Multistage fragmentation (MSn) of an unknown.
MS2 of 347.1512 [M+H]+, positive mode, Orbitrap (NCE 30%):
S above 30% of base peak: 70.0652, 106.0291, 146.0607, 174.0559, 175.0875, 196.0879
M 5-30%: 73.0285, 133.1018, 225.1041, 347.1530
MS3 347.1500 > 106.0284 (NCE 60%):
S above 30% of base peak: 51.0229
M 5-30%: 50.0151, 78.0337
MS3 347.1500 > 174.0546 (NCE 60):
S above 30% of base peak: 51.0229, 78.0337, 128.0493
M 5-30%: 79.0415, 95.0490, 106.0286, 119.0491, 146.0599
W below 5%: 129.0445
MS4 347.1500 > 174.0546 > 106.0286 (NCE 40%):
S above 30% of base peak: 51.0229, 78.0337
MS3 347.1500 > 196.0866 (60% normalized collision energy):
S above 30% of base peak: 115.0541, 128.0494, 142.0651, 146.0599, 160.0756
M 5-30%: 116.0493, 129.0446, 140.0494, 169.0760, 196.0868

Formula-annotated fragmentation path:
C20H19N4O2+ -(C14H15N3O)-> C6H4NO+
C20H19N4O2+ -(C8H9NO2)-> C12H10N3+
{"formula": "C20H18N4O2", "smiles": "O=C(NC1CCN(C(=O)c2ccncc2)C1)c1ccc2ccccc2n1"}
